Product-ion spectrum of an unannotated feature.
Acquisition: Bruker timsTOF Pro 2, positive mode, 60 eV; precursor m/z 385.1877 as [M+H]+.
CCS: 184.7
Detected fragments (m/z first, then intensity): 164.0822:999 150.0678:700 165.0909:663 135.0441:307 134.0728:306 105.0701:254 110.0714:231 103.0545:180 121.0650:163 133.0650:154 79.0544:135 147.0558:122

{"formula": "C20H24N4O4", "groups": "amide; lactam; methoxy; benzene ring; pyridine", "smiles": "COc1ccc(CCN2CC(C(=O)Nc3ccc(N)nc3)CC2=O)cc1OC"}
